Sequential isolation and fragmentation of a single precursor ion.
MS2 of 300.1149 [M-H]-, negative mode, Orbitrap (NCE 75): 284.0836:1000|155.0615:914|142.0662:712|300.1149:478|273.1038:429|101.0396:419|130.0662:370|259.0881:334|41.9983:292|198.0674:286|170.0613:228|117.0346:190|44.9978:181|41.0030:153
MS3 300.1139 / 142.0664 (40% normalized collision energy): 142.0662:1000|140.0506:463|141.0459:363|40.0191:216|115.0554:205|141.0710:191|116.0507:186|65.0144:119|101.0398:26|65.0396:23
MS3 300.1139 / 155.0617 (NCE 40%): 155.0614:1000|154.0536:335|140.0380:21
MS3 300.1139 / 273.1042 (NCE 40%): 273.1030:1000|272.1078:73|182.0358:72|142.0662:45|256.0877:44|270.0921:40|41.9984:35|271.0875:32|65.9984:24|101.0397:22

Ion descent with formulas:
C19H14N3O-, minus CHN gives C18H13N2O-
Formula: C19H15N3O
Smiles: Cc1[nH]n2c(=O)cc(-c3ccccc3)nc2c1-c1ccccc1
